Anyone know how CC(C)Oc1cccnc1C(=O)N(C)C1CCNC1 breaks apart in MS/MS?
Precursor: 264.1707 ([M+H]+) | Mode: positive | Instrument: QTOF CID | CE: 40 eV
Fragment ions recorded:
strong (>30%): 94.0299 [C5H4NO+] 122.0248 [C6H4NO2+] 151.0509 [C7H7N2O2+] 176.0831 [C9H10N3O+]
medium (5-30%): 70.0668 [C4H8N+] 84.0819 [C5H10N+] 101.1079 [C5H13N2+] 122.0609 [C7H8NO+] 135.0558 [C7H7N2O+] 146.0608 [C9H8NO+]
weak (<5%): 73.0780 [C3H9N2+] 112.0400 124.0398 [C6H6NO2+] 165.0667 [C8H9N2O2+] 191.0812 [C10H11N2O2+] 222.1248 [C11H16N3O2+]
Ion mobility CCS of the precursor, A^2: 163.3
